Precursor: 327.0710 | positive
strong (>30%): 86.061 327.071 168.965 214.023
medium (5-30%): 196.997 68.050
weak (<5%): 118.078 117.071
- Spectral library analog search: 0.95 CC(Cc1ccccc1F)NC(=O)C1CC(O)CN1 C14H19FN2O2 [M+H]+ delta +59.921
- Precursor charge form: [M+H]+
- Deduce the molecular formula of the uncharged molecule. C14H19BrN2O2
- Precursor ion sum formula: C14H20BrN2O2+
- Write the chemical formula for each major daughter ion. 214.023 C9H13BrN+; 168.965 C7H6Br+; 86.061 C4H8NO+
- Deduced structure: CC(Cc1cccc(Br)c1)NC(=O)C1CC(O)CN1
- Name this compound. N-[1-(3-bromophenyl)propan-2-yl]-4-hydroxypyrrolidine-2-carboxamide
- Instrument: Bruker timsTOF Pro 2
- Energy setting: stepped 20/40/60 eV
- CCS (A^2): 163.9
